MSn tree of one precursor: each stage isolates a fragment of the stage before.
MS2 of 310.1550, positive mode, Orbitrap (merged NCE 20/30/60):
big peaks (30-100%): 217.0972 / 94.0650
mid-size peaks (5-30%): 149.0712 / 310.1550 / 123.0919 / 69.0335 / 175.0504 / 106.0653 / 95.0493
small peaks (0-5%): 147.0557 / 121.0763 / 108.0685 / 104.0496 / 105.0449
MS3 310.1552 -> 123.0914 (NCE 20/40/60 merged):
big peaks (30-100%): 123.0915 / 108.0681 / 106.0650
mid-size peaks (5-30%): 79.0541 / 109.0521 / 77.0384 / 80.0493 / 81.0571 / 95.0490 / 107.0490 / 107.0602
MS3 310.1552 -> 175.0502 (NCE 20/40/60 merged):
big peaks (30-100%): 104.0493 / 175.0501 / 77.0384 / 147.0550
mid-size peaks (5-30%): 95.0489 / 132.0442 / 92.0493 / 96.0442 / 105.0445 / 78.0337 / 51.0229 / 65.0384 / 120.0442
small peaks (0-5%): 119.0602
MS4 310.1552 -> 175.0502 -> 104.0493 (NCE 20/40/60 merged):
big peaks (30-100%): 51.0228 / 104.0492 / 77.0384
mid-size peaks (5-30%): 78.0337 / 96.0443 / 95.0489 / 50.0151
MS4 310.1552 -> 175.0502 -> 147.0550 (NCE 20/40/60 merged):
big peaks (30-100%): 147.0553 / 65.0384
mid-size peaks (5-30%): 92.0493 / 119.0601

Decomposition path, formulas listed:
C18H20N3O2+ -(C11H9NO2)-> C7H11N2+
C18H20N3O2+ -(C9H13N)-> C9H7N2O2+ -(C2HNO2)-> C7H6N+
C18H20N3O2+ -(C9H13N)-> C9H7N2O2+ -(CO)-> C8H7N2O+
In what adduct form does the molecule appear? [M+H]+
What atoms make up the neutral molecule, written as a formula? C18H19N3O2
Common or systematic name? N-{3-[(anilinocarbonyl)amino]-2-methylphenyl}cyclopropanecarboxamide
SMILES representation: Cc1c(NC(=O)Nc2ccccc2)cccc1NC(=O)C1CC1
